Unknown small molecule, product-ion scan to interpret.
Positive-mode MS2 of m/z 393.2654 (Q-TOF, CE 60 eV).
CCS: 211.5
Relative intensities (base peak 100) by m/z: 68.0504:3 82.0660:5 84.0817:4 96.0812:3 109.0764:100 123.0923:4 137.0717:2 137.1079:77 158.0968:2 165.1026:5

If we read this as [M+H]+, the neutral should be 393.2654 - 1.0073 = 392.2581 Da.
A 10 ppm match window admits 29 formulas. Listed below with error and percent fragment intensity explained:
C24H32N4O +1.3 ppm, 100%
C21H33FN4O2 -1.6 ppm, 100%
C14H30F2N10O +2.3 ppm, 100%
Equal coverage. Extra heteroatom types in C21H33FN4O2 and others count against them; C24H32N4O stands (+1.3 ppm, RDBE 11).
Consistent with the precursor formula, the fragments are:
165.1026 C9H13N2O+, loss of C15H20N2
137.1079 C8H13N2+, loss of C16H20N2O
123.0923 C7H11N2+, loss of C17H22N2O
109.0764 C6H9N2+, loss of C18H24N2O
96.0812 C6H10N+, loss of C18H23N3O
84.0817 C5H10N+, loss of C19H23N3O; tetrahydropyridinium (piperidine type)
82.0660 C5H8N+, loss of C19H25N3O
68.0504 C4H6N+, loss of C20H27N3O
Likely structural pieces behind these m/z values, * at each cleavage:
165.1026 *C(=O)Cc1c(C)nn(CC)c1C
137.1079 *Cc1c(C)nn(CC)c1C
123.0923 *c1c(C)nn(CC)c1C
84.0817 *C1CCN(*)CC1
The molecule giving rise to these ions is CCc1cccc2c(C3CCN(C(=O)Cc4c(C)nn(CC)c4C)CC3)c[nH]c12 (C24H32N4O).
